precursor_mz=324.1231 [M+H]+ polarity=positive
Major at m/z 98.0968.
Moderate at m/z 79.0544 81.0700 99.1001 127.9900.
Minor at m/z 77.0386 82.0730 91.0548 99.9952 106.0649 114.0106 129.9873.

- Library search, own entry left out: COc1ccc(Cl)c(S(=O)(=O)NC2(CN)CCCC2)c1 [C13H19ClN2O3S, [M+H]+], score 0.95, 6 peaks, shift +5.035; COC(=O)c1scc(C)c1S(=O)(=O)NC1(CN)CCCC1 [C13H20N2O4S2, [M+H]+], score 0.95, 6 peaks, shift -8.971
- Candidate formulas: C7H17F4N7OS (+2.1 ppm), C14H18ClN5O2 (+2.9 ppm), C14H17F4NO3 (+4.2 ppm), C15H13N7O2 (+8.5 ppm), C19H18ClN3 (-9.6 ppm); 53 CHNOPSFCl formulas within 10 ppm
- Assigned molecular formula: C14H18ClN5O2
- Groups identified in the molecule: amide, alcohol, aryl chloride
- Canonical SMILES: O=C(NC1CCCCC1n1cc(CO)nn1)c1cc(Cl)c[nH]1
- Instrument: Bruker timsTOF Pro 2
- Collision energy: 60 eV
- Collision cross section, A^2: 177.2
